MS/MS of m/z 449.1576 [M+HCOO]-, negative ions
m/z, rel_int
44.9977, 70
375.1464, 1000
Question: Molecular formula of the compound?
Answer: C21H20N6O3
Question: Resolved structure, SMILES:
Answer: O=C1COCC(CC2CN(C(=O)c3cccc(-n4cnnn4)c3)c3ccccc32)N1
Question: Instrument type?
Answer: Orbitrap ID-X
Question: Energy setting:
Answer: 20% (normalized)
